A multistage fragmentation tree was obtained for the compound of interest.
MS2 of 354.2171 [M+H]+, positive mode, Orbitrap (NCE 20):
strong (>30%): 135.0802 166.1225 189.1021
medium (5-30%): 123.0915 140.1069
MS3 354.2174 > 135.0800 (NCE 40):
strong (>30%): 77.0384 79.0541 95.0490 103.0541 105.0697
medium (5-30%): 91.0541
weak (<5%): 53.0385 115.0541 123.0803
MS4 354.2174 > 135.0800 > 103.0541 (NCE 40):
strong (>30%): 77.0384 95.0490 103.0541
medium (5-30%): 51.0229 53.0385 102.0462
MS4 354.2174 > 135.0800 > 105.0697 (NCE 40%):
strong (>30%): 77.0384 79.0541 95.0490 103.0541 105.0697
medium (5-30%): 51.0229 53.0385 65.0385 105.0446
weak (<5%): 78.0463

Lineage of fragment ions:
C21H28N3O2+ -(C12H17N3O)-> C9H11O+ -(CH4O)-> C8H7+
C21H28N3O2+ -(C12H17N3O)-> C9H11O+ -(CH2O)-> C8H9+
Formula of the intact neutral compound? C21H27N3O2
Give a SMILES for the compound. COc1ccc(C)cc1CN(C)C(=O)NCC1(c2ccccn2)CCC1
